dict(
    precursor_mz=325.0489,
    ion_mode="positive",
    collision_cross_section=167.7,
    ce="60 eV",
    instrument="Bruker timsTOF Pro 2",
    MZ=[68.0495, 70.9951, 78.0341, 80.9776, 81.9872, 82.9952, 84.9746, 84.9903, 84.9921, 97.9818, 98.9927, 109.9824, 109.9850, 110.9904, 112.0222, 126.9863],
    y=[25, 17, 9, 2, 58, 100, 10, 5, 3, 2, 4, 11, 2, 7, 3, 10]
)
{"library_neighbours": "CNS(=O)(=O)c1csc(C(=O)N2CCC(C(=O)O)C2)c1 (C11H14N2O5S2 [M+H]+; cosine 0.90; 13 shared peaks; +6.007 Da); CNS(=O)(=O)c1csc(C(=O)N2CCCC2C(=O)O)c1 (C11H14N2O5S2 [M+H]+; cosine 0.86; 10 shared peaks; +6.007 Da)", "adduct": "[M+H]+", "candidate_formulas": "C13H12N2O6S (+0.1 ppm), C11H14F2N2O3S2 (+0.7 ppm), C13H10ClFN4O3 (-2.8 ppm), C16H14ClFO2S (+9.0 ppm); 108 CHNOPSFCl formulas within 10 ppm", "formula": "C11H14F2N2O3S2", "fragments": "109.9824 C5H2OS+, 82.9952 C4H3S+, 81.9872 C4H2S+, 78.0341 C5H4N+, 68.0495 C4H6N+", "smiles": "CNS(=O)(=O)c1csc(C(=O)N(CC(F)F)C2CC2)c1"}
